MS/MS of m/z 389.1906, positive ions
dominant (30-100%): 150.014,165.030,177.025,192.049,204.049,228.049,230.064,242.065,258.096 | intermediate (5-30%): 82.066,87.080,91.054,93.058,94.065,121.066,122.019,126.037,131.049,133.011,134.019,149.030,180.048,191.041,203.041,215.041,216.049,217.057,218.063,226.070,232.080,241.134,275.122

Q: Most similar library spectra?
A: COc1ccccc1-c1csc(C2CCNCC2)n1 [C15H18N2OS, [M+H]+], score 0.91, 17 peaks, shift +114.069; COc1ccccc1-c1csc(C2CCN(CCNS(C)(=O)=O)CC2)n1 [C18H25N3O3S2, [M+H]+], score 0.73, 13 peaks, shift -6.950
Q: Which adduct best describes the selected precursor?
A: [M+H]+
Q: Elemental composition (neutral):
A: C21H28N2O3S
Q: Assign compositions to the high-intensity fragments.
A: 242.065 C14H12NOS+; 228.049 C13H10NOS+; 204.049 C11H10NOS+; 192.049 C10H10NOS+; 177.025 C9H7NOS+
Q: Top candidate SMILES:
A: CCCC(C)(O)C(=O)N1CCC(c2nc(-c3ccccc3OC)cs2)CC1
Q: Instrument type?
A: Bruker timsTOF Pro 2
Q: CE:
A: 60 eV
